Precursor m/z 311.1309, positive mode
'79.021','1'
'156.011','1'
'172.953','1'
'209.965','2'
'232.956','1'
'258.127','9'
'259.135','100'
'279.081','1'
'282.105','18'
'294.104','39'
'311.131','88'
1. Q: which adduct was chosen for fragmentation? [M+H]+
2. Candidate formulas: C19H19ClN2 (-0.2 ppm), C9H17ClF2N8 (+1.1 ppm), C17H15FN4O (+2.0 ppm), C13H20F2O6 (+2.7 ppm), C9H19FN6O3S (+4.1 ppm); 19 CHNOPSFCl formulas within 5 ppm
3. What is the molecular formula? C19H19ClN2
4. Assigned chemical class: Organoheterocyclic compounds > Benzocycloheptapyridines
5. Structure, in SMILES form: Clc1ccc2c(c1)CCc1cccnc1C2=C1CCNCC1
6. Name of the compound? Desloratadine
7. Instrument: Orbitrap ID-X
8. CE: NCE 20
